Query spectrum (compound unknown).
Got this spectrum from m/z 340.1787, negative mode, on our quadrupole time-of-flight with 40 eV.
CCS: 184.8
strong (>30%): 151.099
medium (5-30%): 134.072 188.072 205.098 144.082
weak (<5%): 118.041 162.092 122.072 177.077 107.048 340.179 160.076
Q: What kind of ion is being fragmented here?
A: [M-H]-
Q: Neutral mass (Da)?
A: 341.1852
Q: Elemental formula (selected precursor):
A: C18H22N5O2-
Q: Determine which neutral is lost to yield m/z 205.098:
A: C7H9N3
Q: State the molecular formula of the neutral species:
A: C18H23N5O2
Q: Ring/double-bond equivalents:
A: 10
Q: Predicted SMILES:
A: Cc1cc(C)cc(C(=O)NCC(=O)N2CCCCC2c2nc[nH]n2)c1
